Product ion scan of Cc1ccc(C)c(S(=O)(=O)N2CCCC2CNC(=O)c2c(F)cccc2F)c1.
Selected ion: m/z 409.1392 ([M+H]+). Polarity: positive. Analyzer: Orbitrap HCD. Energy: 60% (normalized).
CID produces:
**Major** 105.070 [C8H9+]; 123.080; 133.076; 141.015 [C7H3F2O+]
**Moderate** 70.065 [C4H8N+]; 79.054; 82.065 [C5H8N+]; 84.081 [C5H10N+]; 103.054 [C8H7+]; 158.041 [C7H6F2NO+]; 169.032 [C8H9O2S+]
**Minor** 56.049 [C3H6N+]; 67.054 [C5H7+]; 95.049 [C6H7O+]; 119.085; 121.065
